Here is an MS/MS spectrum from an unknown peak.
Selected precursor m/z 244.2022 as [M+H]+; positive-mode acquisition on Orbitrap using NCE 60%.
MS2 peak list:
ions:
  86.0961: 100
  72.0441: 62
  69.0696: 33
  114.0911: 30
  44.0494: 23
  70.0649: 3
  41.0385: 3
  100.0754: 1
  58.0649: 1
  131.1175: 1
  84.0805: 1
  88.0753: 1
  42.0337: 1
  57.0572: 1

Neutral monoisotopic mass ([M+H]+): 244.2022 - 1.0073 = 243.1949 Da
Single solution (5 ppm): C12H25N3O2, +1.0 ppm, RDBE 2.
Annotated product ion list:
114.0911 C6H12NO+, loss of C6H14N2O
86.0961 C5H12N+, loss of C7H14N2O2; leucine/isoleucine immonium
72.0441 C3H6NO+, loss of C9H20N2O
70.0649 C4H8N+, loss of C8H18N2O2
69.0696 C5H9+, loss of C7H17N3O2
44.0494 C2H6N+, loss of C10H20N2O2
41.0385 C3H5+, loss of C9H21N3O2
The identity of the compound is C(C)C(C)C(N)C(=O)NCCN1CCOCC1, formula C12H25N3O2.
